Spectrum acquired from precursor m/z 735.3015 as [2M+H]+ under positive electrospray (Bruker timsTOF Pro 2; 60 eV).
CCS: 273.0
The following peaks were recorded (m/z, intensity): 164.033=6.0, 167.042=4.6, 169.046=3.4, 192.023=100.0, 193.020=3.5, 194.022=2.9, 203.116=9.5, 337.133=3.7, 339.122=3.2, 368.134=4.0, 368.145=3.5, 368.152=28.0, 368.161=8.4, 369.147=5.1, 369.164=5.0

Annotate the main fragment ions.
192.023 C8H6N3OS+
Which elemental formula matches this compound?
C19H21N5OS
Elucidated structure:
Cn1cc(-c2ncc(C(=O)N3CC(CN)C(c4ccccc4)C3)s2)cn1
